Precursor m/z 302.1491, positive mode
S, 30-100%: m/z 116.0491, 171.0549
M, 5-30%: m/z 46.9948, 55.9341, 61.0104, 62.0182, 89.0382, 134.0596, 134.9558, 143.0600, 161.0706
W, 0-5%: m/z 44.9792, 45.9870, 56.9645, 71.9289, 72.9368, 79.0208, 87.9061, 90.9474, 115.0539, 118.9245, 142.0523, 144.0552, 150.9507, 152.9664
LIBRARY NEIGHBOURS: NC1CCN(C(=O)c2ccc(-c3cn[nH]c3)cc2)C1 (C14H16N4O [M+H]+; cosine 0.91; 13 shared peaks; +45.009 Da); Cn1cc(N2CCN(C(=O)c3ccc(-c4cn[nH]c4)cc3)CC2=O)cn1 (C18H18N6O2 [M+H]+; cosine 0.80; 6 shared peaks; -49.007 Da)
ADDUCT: [M+H]+
NEUTRAL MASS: 301.1426
CANDIDATE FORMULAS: C12H23F3NO2P (-0.1 ppm), C11H19F4N3O2 (+1.6 ppm), C16H19N3O3 (-2.7 ppm), C10H24ClN3O5 (+4.6 ppm); 14 CHNOPSFCl formulas within 5 ppm
FORMULA: C16H19N3O3
RDBE: 9
SMILES: CC1COC(CO)CN1C(=O)c1ccc(-c2cn[nH]c2)cc1
INSTRUMENT: Orbitrap ID-X
COLLISION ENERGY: NCE 60%
